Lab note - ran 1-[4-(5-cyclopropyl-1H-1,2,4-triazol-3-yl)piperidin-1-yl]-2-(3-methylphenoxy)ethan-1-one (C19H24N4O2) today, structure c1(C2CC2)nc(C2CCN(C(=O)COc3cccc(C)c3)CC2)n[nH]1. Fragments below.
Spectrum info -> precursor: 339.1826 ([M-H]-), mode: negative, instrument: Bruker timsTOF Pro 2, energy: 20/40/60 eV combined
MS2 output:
**30-100%** 191.130 [C10H15N4-]; 339.182 [C19H23N4O2-]
**5-30%** 107.050 [C7H7O-]; 134.072 [C7H8N3-]; 147.080; 189.114 [C10H13N4-]
**0-5%** 162.104 [C9H12N3-]
